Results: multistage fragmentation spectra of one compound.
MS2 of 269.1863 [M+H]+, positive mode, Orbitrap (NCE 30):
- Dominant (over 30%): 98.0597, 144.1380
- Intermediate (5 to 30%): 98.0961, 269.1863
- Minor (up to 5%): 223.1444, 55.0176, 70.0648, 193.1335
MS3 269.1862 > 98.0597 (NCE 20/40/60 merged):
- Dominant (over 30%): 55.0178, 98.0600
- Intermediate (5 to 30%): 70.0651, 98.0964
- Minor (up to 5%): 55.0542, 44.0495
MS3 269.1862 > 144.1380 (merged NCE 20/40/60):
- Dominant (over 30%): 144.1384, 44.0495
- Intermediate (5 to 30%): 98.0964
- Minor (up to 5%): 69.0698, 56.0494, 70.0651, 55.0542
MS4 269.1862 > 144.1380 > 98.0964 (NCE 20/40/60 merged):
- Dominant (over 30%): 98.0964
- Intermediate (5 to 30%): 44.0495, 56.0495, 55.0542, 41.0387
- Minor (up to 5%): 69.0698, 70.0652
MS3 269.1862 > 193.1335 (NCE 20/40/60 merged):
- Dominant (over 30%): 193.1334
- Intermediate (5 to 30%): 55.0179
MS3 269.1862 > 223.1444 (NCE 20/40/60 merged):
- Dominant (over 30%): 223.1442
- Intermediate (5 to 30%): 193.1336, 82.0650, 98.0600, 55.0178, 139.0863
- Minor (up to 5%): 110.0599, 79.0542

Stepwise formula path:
C14H25N2O3+ -(C9H17NO2)-> C5H8NO+
C14H25N2O3+ -(C6H7NO2)-> C8H18NO+ -(C2H6O)-> C6H12N+
C14H25N2O3+ -(C3H8O2)-> C11H17N2O+
C14H25N2O3+ -(C2H6O)-> C12H19N2O2+
1. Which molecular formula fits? C14H24N2O3
2. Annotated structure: C1CCN(C(=O)C2CCCC(=O)N2)CC1COCC
